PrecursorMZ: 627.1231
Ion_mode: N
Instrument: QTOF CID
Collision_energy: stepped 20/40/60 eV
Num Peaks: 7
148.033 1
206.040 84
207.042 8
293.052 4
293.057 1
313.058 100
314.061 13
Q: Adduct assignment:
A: [2M-H]-
Q: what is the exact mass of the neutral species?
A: 314.0649
Q: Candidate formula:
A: C12H12F2N4O2S
Q: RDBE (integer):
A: 8
Q: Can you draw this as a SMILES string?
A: COc1cccc(-c2nsc(NC(=O)NCC(F)F)n2)c1
